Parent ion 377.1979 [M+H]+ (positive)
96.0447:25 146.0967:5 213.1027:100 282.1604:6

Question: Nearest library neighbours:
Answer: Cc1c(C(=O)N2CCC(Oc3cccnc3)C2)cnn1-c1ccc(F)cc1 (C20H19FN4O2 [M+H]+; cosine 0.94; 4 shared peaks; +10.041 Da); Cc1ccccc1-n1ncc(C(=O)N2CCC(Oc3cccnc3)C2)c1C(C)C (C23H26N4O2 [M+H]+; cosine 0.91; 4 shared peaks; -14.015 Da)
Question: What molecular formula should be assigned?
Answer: C22H24N4O2
Question: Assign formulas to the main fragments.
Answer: 282.1604 C17H20N3O+; 213.1027 C13H13N2O+; 96.0447 C5H6NO+
Question: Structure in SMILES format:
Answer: Cc1ccc(C)c(-n2ncc(C(=O)N3CCC(Oc4cccnc4)C3)c2C)c1
Question: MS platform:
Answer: Bruker timsTOF Pro 2
Question: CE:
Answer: 40 eV
Question: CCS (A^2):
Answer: 198.8
